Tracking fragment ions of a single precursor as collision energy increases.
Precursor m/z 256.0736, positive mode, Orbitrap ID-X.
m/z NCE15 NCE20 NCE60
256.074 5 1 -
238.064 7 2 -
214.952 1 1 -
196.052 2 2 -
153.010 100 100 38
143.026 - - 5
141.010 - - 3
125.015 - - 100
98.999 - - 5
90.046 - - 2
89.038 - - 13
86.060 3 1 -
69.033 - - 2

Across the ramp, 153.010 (C8H6ClO+) is the base peak at the low end and 125.015 (C7H6Cl+) at the high end.
1. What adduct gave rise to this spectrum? [M+H]+
2. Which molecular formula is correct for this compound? C12H14ClNO3
3. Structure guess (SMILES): Cc1cc(Cl)ccc1C(=O)NC(C)CC(=O)O
